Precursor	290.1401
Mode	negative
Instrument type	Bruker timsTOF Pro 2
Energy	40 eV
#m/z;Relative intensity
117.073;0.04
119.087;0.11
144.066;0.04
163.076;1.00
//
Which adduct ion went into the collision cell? [M-H]-. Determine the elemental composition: C16H21NO4. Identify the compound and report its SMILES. Cc1cccc(CCC(=O)N2CCOC(CC(=O)O)C2)c1.
